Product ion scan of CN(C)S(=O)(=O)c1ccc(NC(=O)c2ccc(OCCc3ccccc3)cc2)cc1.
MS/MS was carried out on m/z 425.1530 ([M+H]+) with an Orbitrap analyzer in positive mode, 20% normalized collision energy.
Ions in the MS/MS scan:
#m/z  I(rel) (%)  ion
44.0493  2  C2H6N+
105.0696  19  C8H9+
225.0910  100  C15H13O2+
263.0586  3
380.0953  39  C21H18NO4S+
425.1528  99  C23H25N2O4S+
